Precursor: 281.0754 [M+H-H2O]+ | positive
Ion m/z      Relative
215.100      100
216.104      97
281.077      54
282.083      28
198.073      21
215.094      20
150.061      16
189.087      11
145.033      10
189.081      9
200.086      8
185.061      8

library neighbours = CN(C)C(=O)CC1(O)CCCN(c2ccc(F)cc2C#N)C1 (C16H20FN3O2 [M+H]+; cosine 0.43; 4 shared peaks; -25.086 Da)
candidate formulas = C13H15FN2O3S (-0.2 ppm), C10H16F2N2O4S (-4.0 ppm), C8H15F5N2O2S (+4.2 ppm), C13H12F2N2O4 (+7.3 ppm); 52 CHNOPSFCl formulas within 10 ppm
formula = C13H15FN2O3S
fragments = 215.100 C13H12FN2+; 198.073 C13H9FN+; 145.033 C6H9O2S+
smiles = N#Cc1c(F)cccc1NCC1(O)CCS(=O)(=O)CC1
instrument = Bruker timsTOF Pro 2
collision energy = 20 eV
ccs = 158.6
